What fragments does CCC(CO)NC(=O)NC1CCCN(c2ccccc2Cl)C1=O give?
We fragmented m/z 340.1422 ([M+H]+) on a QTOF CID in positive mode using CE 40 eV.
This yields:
Ion m/z;Relative intensity;Ion
70.0655;6;C4H8N+
138.0110;6;C7H5ClN+
180.0582;100;C10H11ClN+
207.0682;27;C11H12ClN2+
208.0529;4;C11H11ClNO+
225.0792;8;C11H14ClN2O+
251.0576;7;C12H12ClN2O2+
Collision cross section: 244.9
